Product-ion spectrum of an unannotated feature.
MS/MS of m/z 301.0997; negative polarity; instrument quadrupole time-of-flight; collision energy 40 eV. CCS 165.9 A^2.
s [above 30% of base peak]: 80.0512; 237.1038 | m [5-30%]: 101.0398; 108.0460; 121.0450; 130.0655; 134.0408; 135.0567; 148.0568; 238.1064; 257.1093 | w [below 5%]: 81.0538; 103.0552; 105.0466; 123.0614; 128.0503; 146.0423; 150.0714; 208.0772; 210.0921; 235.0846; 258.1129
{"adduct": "[M-H]-", "precursor_ion": "C16H14FN2O3-", "neutral_losses": "CO2 (carbon dioxide) to 257.1093", "formula": "C16H15FN2O3", "rdbe": "10", "groups": "carboxylic acid; amide; benzene ring; aryl fluoride", "smiles": "Cc1[nH]ccc1C(=O)N1CCc2cc(F)c(C(=O)O)cc2C1"}
